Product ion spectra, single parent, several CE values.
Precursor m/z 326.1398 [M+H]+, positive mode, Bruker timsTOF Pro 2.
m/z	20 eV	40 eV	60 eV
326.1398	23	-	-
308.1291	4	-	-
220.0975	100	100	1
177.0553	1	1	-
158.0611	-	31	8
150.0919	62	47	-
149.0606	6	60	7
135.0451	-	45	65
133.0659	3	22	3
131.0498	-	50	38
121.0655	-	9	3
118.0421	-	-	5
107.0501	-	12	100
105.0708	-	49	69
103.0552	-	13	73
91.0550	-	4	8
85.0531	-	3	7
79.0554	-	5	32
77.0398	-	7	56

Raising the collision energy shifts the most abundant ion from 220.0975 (C12H14NO3+) to 107.0501 (C7H7O+).
List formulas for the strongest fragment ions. 220.0975 C12H14NO3+, 158.0611 C10H8NO+, 150.0919 C9H12NO+, 149.0606 C9H9O2+, 135.0451 C8H7O2+, 133.0659 C9H9O+, 131.0498 C9H7O+, 107.0501 C7H7O+. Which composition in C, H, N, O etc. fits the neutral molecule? C19H19NO4. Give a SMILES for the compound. O=C(O)c1ccc(CCC(=O)N2CCOc3ccccc3C2)cc1.
